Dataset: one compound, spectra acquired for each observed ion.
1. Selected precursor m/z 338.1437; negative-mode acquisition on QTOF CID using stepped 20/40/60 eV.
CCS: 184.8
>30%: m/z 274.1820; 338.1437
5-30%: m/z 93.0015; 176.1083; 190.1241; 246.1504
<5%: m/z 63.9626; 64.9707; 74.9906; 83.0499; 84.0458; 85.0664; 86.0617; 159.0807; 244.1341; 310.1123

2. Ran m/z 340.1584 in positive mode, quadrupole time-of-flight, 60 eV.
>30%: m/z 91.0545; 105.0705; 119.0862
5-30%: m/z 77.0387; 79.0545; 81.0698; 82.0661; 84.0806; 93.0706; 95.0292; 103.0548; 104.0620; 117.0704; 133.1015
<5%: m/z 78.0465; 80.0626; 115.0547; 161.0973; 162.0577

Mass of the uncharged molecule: 339.1510 from 338.1437 as [M-H]-, 339.1511 from 340.1584 as [M+H]+.
{"formula": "C17H25NO4S", "fragments": "from the [M-H]- precursor, 274.1820 C17H24NO2-, 246.1504 C15H20NO2-, 190.1241 C12H16NO-, 176.1083 C11H14NO-, 93.0015 C2H5O2S-", "smiles": "C1(O)(CNC(=O)CCc2ccc(CC)cc2)CCS(=O)(=O)CC1", "name": "3-(4-ethylphenyl)-N-[(4-hydroxy-1,1-dioxo-1lambda6-thian-4-yl)methyl]propanamide"}
